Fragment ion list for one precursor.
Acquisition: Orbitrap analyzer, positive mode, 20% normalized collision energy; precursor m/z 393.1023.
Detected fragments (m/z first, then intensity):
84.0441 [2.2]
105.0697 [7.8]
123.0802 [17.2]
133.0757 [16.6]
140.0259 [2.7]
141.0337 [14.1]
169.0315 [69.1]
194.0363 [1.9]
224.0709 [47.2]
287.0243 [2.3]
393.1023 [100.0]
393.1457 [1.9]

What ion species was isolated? [M+H]+. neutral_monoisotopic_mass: 392.0961. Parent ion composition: C19H22ClN2O3S+. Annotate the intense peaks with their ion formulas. 169.0315 C8H9O2S+; 141.0337 C10H5O+; 105.0697 C8H9+. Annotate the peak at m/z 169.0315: C8H9O2S+. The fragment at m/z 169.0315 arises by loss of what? C11H13ClN2O. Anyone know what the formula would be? C19H21ClN2O3S. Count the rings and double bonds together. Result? 10. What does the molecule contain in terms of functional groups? lactam, sulfonamide, benzene ring, aryl chloride. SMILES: Cc1ccc(S(=O)(=O)NCC2CC(=O)N(c3ccc(Cl)cc3)C2)c(C)c1.
